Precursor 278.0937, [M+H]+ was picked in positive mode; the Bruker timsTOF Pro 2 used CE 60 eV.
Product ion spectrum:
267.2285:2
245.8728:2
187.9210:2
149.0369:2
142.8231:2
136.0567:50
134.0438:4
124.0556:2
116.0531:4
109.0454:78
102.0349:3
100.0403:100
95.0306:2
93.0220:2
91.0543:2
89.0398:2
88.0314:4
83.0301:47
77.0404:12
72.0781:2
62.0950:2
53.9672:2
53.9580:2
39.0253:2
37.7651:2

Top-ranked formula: C13H12FN3O3. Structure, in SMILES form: C(c1nc(-c2ccc(C)c(F)c2)no1)N1CCOC1=O. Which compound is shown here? 3-{[3-(3-fluoro-4-methylphenyl)-1,2,4-oxadiazol-5-yl]methyl}-1,3-oxazolidin-2-one.
